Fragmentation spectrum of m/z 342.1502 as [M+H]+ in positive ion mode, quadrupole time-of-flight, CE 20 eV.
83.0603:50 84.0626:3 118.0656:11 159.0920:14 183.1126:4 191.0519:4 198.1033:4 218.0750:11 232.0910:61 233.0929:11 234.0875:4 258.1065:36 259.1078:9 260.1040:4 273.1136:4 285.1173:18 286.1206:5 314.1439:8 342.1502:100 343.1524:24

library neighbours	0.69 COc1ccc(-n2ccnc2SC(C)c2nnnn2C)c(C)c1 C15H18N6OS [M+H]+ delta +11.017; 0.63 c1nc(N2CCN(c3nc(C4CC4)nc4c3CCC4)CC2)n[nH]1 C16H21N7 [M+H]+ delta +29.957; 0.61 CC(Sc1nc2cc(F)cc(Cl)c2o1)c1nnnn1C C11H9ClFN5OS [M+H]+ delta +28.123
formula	C16H19N7S
fragments	258.1065 C14H16N3S+, 232.0910 C12H14N3S+, 218.0750 C11H12N3S+, 198.1033 C12H12N3+, 191.0519 C9H9N3S+
groups	thioether, benzene ring
smiles	C=CCn1c(SC(C)c2nnnn2C)nnc1-c1ccccc1C
